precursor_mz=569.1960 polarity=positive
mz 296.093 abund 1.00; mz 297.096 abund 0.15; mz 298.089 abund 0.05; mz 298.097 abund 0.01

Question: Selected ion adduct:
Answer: [2M+Na]+
Question: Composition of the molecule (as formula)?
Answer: C12H19NO4S
Question: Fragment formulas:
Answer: 296.093 C12H19NNaO4S+
Question: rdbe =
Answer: 4
Question: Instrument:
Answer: Bruker timsTOF Pro 2
Question: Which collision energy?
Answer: 20 eV
Question: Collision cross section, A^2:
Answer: 238.9
